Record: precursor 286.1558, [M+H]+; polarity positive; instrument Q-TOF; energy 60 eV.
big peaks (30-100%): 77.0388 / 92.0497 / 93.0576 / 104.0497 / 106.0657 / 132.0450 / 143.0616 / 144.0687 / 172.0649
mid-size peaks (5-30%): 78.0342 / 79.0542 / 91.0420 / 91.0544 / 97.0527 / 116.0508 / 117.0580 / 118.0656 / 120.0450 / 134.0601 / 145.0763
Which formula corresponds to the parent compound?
C16H19N3O2
Enter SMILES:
c1ccc(C(=O)N2CCCC2)cc1NCc1cc(C)on1
